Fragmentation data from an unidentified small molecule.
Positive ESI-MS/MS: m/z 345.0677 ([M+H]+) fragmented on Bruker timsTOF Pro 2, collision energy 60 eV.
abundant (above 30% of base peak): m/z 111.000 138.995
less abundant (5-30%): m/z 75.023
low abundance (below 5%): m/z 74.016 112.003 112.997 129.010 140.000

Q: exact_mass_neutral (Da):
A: 344.0598
Q: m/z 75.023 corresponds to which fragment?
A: C6H3+
Q: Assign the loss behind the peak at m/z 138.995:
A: C7H14N2O3S
Q: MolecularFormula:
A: C14H17ClN2O4S
Q: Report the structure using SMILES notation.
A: O=C(c1ccc(Cl)cc1)N1CCN(S(=O)(=O)C2COC2)CC1
